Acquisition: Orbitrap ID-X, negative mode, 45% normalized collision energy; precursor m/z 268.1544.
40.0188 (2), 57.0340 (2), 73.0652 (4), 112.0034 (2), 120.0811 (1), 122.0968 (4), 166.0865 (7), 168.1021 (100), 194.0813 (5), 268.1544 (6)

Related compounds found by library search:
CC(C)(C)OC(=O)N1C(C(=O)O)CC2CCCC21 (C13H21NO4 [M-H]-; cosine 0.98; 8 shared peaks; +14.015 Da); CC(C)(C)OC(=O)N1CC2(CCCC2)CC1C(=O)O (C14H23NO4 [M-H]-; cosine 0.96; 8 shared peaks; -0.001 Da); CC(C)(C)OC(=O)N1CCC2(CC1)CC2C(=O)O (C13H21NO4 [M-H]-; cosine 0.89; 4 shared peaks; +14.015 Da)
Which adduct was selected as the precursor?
[M-H]-
Based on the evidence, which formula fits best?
C14H23NO4
From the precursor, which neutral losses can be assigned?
C5H8O2 (a Boc group, as isobutene + CO2) to 168.1021
What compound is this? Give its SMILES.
CC(C)(C)OC(=O)N1C(C(=O)O)CC2CCCCC21
